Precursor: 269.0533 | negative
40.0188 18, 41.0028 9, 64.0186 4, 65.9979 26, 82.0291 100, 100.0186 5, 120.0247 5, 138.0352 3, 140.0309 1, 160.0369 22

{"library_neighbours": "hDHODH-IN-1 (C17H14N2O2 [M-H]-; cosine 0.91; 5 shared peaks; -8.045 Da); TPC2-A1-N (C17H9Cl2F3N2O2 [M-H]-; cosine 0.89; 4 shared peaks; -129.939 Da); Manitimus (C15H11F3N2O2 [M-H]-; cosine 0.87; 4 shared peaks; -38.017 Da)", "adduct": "[M-H]-", "formula": "C12H9F3N2O2", "fragments": "160.0369 C7H5F3N-, 82.0291 C4H4NO-, 65.9979 C3NO-", "class": "Benzene and substituted derivatives / Anilides", "smiles": "Cc1oncc1C(=O)Nc1ccc(C(F)(F)F)cc1", "name": "leflunomide", "instrument": "Orbitrap ID-X", "collision_energy": "60% (normalized)"}
